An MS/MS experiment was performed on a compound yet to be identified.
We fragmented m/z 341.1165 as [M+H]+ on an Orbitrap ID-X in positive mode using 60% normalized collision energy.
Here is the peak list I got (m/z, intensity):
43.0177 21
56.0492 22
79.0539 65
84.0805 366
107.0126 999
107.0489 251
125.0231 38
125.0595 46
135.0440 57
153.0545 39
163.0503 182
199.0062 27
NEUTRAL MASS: 340.1093
PRECURSOR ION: C15H21N2O5S+
FRAGMENTS: 135.0440 C8H7O2+, 107.0489 C7H7O+, 107.0126 C6H3O2+, 84.0805 C5H10N+, 79.0539 C6H7+
DIAGNOSTIC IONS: 84.0805 = tetrahydropyridinium (piperidine type)
FORMULA: C15H20N2O5S
RDBE: 7
GROUPS: amide; sulfonamide; benzene ring; piperidine
SMILES: CNC(=O)C1CCCCN1S(=O)(=O)c1cccc2c1OCCO2
